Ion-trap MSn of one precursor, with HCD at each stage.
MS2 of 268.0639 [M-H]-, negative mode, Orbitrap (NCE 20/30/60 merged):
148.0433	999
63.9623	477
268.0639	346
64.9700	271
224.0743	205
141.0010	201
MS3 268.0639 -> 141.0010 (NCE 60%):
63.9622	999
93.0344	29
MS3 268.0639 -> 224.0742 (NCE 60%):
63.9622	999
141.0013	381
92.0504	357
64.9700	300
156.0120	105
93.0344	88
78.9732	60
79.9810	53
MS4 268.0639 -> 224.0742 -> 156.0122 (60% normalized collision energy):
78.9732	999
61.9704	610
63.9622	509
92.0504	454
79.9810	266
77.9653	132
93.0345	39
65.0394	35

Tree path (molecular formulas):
C12H14NO4S- -(C6H9NO2)-> C6H5O2S-
C12H14NO4S- -(CO2)-> C11H14NO2S- -(C5H8)-> C6H6NO2S-
Write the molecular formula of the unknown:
C12H15NO4S
Inferred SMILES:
O=C(O)c1cccc(S(=O)(=O)N2CCCCC2)c1
